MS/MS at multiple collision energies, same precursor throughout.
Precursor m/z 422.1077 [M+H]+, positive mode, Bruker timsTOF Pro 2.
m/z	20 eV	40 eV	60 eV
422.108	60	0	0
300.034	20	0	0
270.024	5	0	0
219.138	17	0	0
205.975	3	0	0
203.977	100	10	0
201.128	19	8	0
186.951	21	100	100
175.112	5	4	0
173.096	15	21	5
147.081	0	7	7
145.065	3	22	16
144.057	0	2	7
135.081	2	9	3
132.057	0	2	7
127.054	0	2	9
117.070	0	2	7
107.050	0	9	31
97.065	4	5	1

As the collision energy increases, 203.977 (C5H7BrN3O+) gives way to 186.951 (C5H4BrN2O+) as the dominant ion.
Predicted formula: C19H24BrN3O3
Best-matching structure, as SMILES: CCOc1ccc(C2(CNC(=O)c3nn(C)cc3Br)CCOCC2)cc1
